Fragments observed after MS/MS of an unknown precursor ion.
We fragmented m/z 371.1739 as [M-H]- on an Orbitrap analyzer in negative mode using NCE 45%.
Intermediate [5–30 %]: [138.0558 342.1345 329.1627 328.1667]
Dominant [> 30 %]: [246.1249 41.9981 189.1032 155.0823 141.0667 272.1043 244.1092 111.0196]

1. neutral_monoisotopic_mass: 372.1798
2. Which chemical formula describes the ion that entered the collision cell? C19H23N4O4-
3. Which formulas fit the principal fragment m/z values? 272.1043 C14H14N3O3-; 246.1249 C13H16N3O2-; 244.1092 C13H14N3O2-; 189.1032 C11H13N2O-; 155.0823 C7H11N2O2-; 141.0667 C6H9N2O2-; 111.0196 C4H3N2O2-; 41.9981 CNO-
4. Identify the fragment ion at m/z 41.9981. CNO-
5. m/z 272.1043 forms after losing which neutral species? C5H9NO
6. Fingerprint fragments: 41.9981 = cyanate
7. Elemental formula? C19H24N4O4
8. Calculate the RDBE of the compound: 10
9. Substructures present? amide; imide; urea; benzene ring
10. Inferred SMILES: CCC1(C)NC(=O)N(CC(=O)Nc2ccc3c(c2)CCCN3C(C)=O)C1=O
